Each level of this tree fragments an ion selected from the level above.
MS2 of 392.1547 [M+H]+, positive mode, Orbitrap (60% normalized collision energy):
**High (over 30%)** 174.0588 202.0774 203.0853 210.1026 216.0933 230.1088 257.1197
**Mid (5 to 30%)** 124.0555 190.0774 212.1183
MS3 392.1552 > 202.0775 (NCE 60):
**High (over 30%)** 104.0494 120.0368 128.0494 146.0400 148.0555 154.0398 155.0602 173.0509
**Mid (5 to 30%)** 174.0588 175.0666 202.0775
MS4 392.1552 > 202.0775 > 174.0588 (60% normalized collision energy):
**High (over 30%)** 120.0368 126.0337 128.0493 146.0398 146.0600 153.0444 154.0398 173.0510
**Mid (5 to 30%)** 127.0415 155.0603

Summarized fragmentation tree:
C18H23FN5O2S+ -(C7H14N2O2S)-> C11H9FN3+ -(CH2N)-> C10H7FN2+
Question: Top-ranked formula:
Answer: C18H22FN5O2S
Question: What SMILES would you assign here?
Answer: O=S(=O)(N1CCCC1)N1CCN(c2ncnc(-c3ccccc3)c2F)CC1
